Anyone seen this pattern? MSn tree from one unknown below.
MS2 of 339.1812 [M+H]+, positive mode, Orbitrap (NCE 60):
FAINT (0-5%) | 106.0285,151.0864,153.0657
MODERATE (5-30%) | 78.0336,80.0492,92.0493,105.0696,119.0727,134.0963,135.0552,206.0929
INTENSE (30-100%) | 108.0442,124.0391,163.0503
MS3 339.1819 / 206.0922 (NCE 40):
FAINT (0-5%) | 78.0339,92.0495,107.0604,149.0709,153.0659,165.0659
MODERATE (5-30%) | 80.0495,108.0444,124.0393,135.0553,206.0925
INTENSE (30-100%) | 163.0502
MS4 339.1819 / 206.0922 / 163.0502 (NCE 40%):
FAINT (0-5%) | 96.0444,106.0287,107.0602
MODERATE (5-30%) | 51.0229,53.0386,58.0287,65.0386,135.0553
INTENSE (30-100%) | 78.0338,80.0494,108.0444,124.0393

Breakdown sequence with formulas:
C19H23N4O2+, minus C9H11N gives C10H12N3O2+, minus C2H5N gives C8H7N2O2+
FORMULA	C19H22N4O2
SMILES	CNC(=O)c1ccc(C(=O)N2CCN(C)CC2c2ccccc2)cn1
